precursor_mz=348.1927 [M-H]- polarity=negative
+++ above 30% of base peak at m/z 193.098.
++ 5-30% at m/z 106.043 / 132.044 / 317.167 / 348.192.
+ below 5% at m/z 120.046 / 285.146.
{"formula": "C18H27N3O4", "name": "2-(methoxymethyl)-1-({[(2-methoxyphenyl)methyl]carbamoyl}methyl)-N-methylpyrrolidine-2-carboxamide", "smiles": "CNC(=O)C1(COC)CCCN1CC(=O)NCc1ccccc1OC", "instrument": "Bruker timsTOF Pro 2", "collision_energy": "stepped 20/40/60 eV", "ccs": "187.1"}
